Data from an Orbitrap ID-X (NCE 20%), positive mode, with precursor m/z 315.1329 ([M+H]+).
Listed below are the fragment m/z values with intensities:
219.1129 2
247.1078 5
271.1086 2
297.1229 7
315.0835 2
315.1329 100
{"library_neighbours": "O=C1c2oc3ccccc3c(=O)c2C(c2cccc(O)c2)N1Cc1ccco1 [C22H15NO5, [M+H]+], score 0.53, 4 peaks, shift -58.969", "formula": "C17H18N2O4", "fragments": "297.1229 C17H17N2O3+, 247.1078 C13H15N2O3+", "smiles": "COc1ccc(NC(=O)c2ccco2)cc1N1CCCCC1=O"}
